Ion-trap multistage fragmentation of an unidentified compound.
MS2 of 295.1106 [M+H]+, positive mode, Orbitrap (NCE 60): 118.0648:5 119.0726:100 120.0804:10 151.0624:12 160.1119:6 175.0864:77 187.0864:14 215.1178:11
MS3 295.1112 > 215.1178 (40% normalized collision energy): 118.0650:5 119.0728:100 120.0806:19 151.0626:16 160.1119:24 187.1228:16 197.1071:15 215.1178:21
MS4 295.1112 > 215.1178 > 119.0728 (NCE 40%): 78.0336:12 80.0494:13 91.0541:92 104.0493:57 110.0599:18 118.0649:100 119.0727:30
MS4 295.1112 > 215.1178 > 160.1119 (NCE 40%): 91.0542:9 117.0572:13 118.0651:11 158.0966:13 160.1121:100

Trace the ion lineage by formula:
C14H19N2O3S+ -(CH4O2S)-> C13H15N2O+ -(C5H6NO)-> C8H9N+
C14H19N2O3S+ -(CH4O2S)-> C13H15N2O+ -(C2HNO)-> C11H14N+
1. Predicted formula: C14H18N2O3S
2. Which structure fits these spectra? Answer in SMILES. CS(=O)(=O)C1CCN(C(=O)c2ccnc(C3CC3)c2)C1
